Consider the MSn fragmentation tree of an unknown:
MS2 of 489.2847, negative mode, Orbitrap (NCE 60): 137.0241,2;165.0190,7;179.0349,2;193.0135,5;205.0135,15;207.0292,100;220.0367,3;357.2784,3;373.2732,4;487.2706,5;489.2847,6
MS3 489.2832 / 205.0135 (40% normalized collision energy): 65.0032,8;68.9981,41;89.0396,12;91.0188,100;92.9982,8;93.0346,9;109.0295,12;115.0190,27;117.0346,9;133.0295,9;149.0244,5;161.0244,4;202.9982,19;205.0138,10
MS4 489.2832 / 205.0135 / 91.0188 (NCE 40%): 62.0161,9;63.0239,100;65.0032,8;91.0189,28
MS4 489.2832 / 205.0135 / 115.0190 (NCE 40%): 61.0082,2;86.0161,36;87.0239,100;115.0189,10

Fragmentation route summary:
C28H41O7-, minus C18H36O2 gives C10H5O5-
adduct	[M-H]-
formula	C28H42O7
name	Macrocarpal J
smiles	CC(C)CC(c1c(O)c(C=O)c(O)c(C=O)c1O)C1CCC(C)(O)C2CC(C(C)(C)O)CCC12C
